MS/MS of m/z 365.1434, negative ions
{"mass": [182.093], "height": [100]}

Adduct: [M-H]-
Formula: C17H20F2N4O3
Fragments: 182.093 C8H12N3O2-
Smiles: CC(NC(=O)N1CCC2(CC1)NC(=O)N(C)C2=O)c1cccc(F)c1F
Instrument: Orbitrap ID-X
Collision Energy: NCE 15
